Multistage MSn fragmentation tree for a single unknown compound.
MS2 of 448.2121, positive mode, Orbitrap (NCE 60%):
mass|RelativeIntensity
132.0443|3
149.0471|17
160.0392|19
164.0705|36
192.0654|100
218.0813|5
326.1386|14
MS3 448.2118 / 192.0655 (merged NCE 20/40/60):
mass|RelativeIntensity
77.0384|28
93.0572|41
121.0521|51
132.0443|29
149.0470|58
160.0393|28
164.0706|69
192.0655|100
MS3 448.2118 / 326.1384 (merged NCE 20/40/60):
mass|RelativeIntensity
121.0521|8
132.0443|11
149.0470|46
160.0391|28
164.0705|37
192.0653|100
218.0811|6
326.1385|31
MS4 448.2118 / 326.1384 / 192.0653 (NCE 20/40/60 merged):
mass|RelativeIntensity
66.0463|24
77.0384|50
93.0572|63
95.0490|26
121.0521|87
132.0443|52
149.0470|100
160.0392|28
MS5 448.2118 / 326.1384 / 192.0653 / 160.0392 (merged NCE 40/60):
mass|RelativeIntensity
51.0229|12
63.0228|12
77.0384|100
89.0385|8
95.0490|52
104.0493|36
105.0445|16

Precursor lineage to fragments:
C27H30NO5+, minus C17H20O2 gives C10H10NO3+
C27H30NO5+, minus C8H10O gives C19H20NO4+, minus C9H10O gives C10H10NO3+, minus CH4O gives C9H6NO2+
adduct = [M+H]+
formula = C27H29NO5
smiles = CCOc1ccc(C2C(C(=O)OC)=C(C)NC3=C2C(=O)CC(c2ccc(OC)cc2)C3)cc1
